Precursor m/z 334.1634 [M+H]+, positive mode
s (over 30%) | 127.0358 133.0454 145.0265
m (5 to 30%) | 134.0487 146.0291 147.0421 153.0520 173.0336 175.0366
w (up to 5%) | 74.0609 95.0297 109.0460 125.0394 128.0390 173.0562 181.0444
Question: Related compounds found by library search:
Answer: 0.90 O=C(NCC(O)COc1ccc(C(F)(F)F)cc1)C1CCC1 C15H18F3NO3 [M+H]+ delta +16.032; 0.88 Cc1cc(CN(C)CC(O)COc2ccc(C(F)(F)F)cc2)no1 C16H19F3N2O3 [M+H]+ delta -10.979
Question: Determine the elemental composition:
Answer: C16H22F3NO3
Question: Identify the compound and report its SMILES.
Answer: CC(C)(C)CC(=O)NCC(O)COc1ccc(C(F)(F)F)cc1
Question: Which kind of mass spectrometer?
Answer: Bruker timsTOF Pro 2
Question: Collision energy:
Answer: 60 eV
Question: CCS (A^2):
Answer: 182.8
